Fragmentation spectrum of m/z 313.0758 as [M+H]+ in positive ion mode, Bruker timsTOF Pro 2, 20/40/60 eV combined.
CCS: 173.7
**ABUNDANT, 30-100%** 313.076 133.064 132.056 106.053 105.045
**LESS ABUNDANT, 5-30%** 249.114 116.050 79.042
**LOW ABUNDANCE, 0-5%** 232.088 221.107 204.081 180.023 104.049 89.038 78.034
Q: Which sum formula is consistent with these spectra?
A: C15H12N4O2S
Q: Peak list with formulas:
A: 132.056 C7H6N3+, 116.050 C8H6N+, 89.038 C7H5+
Q: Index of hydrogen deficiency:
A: 12
Q: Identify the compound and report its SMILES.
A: N#Cc1ccccc1CS(=O)(=O)Nc1ccc2[nH]ncc2c1
